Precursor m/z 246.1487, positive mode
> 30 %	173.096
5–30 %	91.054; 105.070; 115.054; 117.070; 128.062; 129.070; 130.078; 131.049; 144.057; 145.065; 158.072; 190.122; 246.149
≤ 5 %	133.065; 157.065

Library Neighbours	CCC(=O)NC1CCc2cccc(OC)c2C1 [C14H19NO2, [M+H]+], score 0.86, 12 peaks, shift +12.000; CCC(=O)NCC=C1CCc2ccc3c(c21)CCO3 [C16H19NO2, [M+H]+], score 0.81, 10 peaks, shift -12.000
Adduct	[M+H]+
Candidate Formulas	C15H19NO2 (-0.6 ppm), C10H20ClN5 (+2.9 ppm), C8H19N7S (-3.4 ppm), C10H19F4NO (+4.7 ppm)
Formula	C15H19NO2
Fragments	190.122 C12H16NO+, 173.096 C12H13O+, 158.072 C11H10O+, 145.065 C10H9O+, 131.049 C9H7O+, 129.070 C10H9+, 115.054 C9H7+, 105.070 C8H9+
Diagnostic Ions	91.054 = benzyl/tropylium
Smiles	N(CC1CC1c1cccc2c1CCO2)C(=O)CC
Name	Tasimelteon
Instrument	Orbitrap ID-X, MSn scans merged into one pseudo-MS2
Collision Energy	NCE 15/20/40/60 merged
